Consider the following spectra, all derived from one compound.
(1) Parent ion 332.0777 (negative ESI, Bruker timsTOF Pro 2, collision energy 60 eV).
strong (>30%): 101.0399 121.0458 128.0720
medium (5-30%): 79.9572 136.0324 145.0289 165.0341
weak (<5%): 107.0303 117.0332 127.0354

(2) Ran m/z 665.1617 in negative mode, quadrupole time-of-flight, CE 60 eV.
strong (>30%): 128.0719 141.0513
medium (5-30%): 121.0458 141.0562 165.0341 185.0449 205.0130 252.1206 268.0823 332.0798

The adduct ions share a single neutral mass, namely 333.0850 from 332.0777 as [M-H]-; 333.0845 from 665.1617 as [2M-H]-.
{"formula": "C14H17F2NO4S", "fragments": "from the [M-H]- precursor, 128.0720 C6H10NO2-, 121.0458 C8H6F-, 107.0303 C7H4F-, 101.0399 C8H5-, 79.9572 O3S-", "smiles": "O=C(O)C1CCCCN1S(=O)(=O)Cc1ccc(C(F)F)cc1"}
